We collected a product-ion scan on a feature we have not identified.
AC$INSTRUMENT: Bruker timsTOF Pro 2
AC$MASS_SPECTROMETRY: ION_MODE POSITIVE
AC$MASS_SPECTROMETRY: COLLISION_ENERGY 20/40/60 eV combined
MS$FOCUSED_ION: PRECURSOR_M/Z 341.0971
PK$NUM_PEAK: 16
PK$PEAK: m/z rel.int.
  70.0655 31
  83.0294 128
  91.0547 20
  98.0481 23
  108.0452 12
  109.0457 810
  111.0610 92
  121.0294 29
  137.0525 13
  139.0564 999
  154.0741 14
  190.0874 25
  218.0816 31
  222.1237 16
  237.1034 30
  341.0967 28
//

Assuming [M+H]+, subtracting the adduct gives 341.0971 - 1.0073 = 340.0898 Da for the neutral.
Elemental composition C15H17FN2O4S (+1.5 ppm, RDBE 8), picked from 98 formulas within 10 ppm.
Identify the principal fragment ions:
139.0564 C8H8FO+, loss of C7H10N2O3S
111.0610 C7H8F+, loss of C8H10N2O4S
109.0457 C7H6F+, loss of C8H12N2O4S; fluorobenzyl
83.0294 C5H4F+, loss of C10H14N2O4S
Which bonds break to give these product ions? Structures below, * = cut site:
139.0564 *Cc1cc(F)ccc1OC
111.0610 *Cc1cc(F)ccc1*
109.0457 *Cc1cc(F)ccc1*
Identified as COc1ccc(F)cc1CS(=O)C(C)C(=O)Nc1cc(C)no1 (molecular formula C15H17FN2O4S).
